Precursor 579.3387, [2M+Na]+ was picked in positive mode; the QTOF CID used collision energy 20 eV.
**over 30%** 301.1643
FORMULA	C14H22N4O2
